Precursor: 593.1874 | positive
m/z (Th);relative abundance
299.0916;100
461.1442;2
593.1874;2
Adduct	[M+H]+
Candidate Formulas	C29H37Cl2F3O3S (+1.5 ppm), C28H32O14 (+1.5 ppm), C33H26ClFN6O2 (+1.9 ppm); 416 CHNOPSFCl formulas within 5 ppm
Formula	C28H32O14
Rdbe	13
Groups	alcohol; methoxy; glycoside; benzene ring
Smiles	C(O)C1(O)COC(OCC2OC(Oc3cc4occ(-c5ccc(OC)cc5)c(=O)c4cc3OC)C(O)C(O)C2O)C1O
Main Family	Rutaceae
Instrument	Orbitrap ID-X
Collision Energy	NCE 15%
